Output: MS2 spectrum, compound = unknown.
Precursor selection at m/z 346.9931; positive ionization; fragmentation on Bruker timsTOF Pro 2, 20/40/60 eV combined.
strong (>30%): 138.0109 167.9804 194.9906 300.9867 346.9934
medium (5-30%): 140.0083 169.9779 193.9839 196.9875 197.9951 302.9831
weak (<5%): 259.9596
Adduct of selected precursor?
[M+H]+
What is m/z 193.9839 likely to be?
C9H5ClNS+
Give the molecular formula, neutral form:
C12H11ClN2O4S2
What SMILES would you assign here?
CC(NS(=O)(=O)c1csc(-c2ccc(Cl)cc2)n1)C(=O)O
